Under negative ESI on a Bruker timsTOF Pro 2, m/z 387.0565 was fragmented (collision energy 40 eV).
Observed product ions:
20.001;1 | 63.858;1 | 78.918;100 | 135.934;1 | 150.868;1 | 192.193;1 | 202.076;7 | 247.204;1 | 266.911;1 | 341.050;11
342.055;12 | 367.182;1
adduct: [M+HCOO]-
formula: C14H19BrN2O3
smiles: COc1ccc(C(C)NC(=O)C2CC(O)CN2)cc1Br
name: N-[1-(3-bromo-4-methoxyphenyl)ethyl]-4-hydroxypyrrolidine-2-carboxamide
